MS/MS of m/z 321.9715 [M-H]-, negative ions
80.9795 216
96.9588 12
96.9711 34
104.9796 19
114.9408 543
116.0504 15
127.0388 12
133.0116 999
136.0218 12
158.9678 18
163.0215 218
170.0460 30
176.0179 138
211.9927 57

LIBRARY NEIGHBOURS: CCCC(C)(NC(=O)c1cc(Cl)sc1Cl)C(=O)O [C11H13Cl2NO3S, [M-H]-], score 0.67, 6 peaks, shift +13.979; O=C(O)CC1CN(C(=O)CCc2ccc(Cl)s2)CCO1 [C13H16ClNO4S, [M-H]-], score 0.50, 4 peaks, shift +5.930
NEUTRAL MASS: 322.9786
FORMULA: C11H11Cl2NO4S
FRAGMENTS: 211.9927 C9H7ClNOS-, 114.9408 C4ClS-, 80.9795 C4HS-
GROUPS: carboxylic acid; amide; thiophene; aryl chloride
NAME: 4-(2,5-dichlorothiophene-3-amido)oxane-4-carboxylic acid
SMILES: O=C(NC1(C(=O)O)CCOCC1)c1cc(Cl)sc1Cl
INSTRUMENT: Bruker timsTOF Pro 2
COLLISION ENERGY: 40 eV
CCS: 179.0
